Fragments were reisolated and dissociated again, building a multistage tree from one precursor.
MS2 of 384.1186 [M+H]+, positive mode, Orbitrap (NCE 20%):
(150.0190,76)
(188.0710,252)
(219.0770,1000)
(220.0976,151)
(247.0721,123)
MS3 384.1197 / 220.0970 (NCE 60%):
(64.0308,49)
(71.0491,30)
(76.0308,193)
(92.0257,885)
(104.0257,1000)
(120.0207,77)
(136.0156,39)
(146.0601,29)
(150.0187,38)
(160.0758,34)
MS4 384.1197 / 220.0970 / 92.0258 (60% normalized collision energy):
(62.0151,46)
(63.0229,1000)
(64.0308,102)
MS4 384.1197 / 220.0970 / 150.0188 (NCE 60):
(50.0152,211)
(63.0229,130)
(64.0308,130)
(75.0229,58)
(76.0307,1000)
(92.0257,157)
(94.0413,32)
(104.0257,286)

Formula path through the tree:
C19H18N3O6+, minus C7H4N2O3 gives C12H14NO3+, minus C6H10NO2 gives C6H4O+
C19H18N3O6+, minus C7H4N2O3 gives C12H14NO3+, minus C5H10 gives C7H4NO3+
What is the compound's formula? C19H17N3O6
Assign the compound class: Benzenoids > Benzene and substituted derivatives > Benzoic acids and derivatives
Translate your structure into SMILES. c1(C(=O)N2CCCC2C(=O)Nc2ccccc2C(=O)O)ccc([N+](=O)[O-])cc1
What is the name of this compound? 2-[[1-(4-nitrobenzoyl)pyrrolidine-2-carbonyl]amino]benzoic acid
